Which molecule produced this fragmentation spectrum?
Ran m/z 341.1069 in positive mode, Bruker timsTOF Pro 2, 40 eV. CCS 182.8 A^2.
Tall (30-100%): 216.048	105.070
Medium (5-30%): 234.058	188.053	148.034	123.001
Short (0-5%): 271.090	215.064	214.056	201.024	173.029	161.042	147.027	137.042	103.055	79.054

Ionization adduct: [M+H]+. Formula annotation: C17H16N4O2S. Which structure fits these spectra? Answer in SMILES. Cc1ccc(Cc2nc(C(=O)NC3(c4ncon4)CC3)cs2)cc1.
